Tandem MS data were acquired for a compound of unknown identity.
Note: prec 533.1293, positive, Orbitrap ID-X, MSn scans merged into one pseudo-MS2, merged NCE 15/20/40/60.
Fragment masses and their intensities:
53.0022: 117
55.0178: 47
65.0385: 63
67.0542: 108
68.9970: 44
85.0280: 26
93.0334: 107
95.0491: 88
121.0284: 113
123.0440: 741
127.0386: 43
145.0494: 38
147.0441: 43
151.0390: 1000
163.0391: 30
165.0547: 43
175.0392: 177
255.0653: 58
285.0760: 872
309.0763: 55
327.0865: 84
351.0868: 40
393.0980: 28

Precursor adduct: [M+H]+. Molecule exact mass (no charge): 532.1217. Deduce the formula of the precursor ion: C25H25O13+. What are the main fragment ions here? 285.0760 C16H13O5+; 175.0392 C10H7O3+; 151.0390 C8H7O3+; 123.0440 C7H7O2+; 53.0022 C3HO+. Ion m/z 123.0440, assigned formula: C7H7O2+. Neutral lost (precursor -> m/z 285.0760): C9H12O8. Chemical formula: C25H24O13. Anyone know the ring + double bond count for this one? 14. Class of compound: Furanoisoflavonoids. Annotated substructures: carboxylic acid, ester, alcohol, glycoside, benzene ring. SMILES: O=C(O)CC(=O)OCC1OC(Oc2ccc3c(c2)OCC2c4cc5c(cc4OC32)OCO5)C(O)C(O)C1O.
